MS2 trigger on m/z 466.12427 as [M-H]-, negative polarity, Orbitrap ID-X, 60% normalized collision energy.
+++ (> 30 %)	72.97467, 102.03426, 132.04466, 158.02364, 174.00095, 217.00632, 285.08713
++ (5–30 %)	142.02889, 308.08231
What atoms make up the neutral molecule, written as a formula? C24H22FN3O4S
Fragmentation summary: 102.03426 C7H4N-, 72.97467 C2HOS-
Write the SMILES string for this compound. O=C(CSc1nc2c(oc3ccccc32)c(=O)n1CC1CCCO1)NCc1ccc(F)cc1
